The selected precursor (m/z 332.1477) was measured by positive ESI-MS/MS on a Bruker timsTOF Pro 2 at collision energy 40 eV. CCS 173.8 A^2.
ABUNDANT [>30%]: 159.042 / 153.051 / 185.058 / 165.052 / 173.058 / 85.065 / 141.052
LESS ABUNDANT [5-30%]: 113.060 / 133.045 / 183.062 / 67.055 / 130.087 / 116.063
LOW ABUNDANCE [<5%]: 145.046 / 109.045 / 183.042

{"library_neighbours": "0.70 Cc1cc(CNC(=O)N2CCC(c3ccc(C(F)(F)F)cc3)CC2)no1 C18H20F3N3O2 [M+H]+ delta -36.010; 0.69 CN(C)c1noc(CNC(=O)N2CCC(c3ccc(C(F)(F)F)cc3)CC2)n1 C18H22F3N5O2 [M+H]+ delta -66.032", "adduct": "[M+H]+", "formula": "C16H20F3NO3", "fragments": "185.058 C10H8F3+; 173.058 C9H8F3+; 165.052 C10H7F2+; 159.042 C8H6F3+; 153.051 C9H7F2+; 141.052 C8H7F2+; 113.060 C6H9O2+; 85.065 C5H9O+", "groups": "amide, alcohol, benzene ring, trifluoromethyl", "smiles": "C1CC(C(=O)NC(CCO)c2cccc(C(F)(F)F)c2)CCO1"}
